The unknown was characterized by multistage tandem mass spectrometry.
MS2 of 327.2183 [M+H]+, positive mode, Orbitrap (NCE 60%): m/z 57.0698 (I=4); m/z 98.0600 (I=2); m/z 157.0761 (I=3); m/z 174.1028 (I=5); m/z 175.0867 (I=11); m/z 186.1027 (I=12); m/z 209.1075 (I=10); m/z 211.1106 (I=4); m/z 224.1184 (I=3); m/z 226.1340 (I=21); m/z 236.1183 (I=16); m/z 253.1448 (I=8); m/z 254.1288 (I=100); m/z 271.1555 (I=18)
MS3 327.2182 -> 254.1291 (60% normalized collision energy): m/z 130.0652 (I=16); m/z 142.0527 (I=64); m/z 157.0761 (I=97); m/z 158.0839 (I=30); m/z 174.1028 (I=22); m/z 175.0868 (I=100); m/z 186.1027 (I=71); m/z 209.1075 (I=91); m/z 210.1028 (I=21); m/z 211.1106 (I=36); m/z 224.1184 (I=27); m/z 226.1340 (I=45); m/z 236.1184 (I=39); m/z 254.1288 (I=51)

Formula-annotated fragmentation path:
C19H27N4O+ -(C4H11N)-> C15H16N3O+
FORMULA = C19H26N4O
SMILES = Cc1cc(C)c2ccc(N3CCC(C(=O)NC(C)(C)C)C3)nc2n1
